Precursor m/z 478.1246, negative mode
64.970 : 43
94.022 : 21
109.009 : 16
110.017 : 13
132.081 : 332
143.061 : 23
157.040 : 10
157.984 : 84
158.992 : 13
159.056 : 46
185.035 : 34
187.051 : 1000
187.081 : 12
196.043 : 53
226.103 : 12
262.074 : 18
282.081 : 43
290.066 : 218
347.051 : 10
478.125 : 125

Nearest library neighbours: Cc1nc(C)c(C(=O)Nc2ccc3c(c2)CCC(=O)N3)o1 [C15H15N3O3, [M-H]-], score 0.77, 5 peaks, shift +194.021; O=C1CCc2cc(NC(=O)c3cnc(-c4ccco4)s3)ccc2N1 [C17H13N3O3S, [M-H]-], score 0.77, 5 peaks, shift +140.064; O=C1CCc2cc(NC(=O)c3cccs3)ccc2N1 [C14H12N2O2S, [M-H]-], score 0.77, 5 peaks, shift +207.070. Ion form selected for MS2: [M-H]-. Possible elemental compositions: C11H23ClF5N7O6 (+0.1 ppm), C14H27FN3O12P (+0.5 ppm), C25H22FN3O4S (+0.8 ppm), C28H18F5NO (+2.1 ppm), C18H26ClN3O10 (+2.5 ppm); 173 CHNOPSFCl formulas within 5 ppm. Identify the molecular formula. C25H22FN3O4S. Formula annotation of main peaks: 290.066 C15H13FNO2S-, 196.043 C9H10NO2S-, 187.051 C10H7N2O2-, 159.056 C9H7N2O-, 132.081 C9H10N-. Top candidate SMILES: CC1Cc2ccccc2N1S(=O)(=O)c1ccc(F)c(C(=O)Nc2ccc3c(c2)CCC(=O)N3)c1. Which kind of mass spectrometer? Orbitrap ID-X. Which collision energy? stepped or merged NCE 20/30/60.
